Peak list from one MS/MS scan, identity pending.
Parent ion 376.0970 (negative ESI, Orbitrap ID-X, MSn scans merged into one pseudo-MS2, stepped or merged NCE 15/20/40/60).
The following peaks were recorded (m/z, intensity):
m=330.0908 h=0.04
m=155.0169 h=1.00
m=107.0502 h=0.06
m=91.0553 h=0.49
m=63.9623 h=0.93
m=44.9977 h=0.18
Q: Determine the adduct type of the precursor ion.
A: [M+HCOO]-
Q: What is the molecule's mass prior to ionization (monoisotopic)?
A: 331.0991
Q: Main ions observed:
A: 330.0908 C16H16N3O3S-, 155.0169 C7H7O2S-, 91.0553 C7H7-, 63.9623 O2S-
Q: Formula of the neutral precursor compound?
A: C16H17N3O3S
Q: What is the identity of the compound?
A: 1-[(4-methylphenyl)sulfonyl]-1,2,3,4-tetrahydro-2-quinoxalinecarboxamide
Q: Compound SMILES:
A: c1(S(=O)(=O)N2c3ccccc3NCC2C(N)=O)ccc(C)cc1
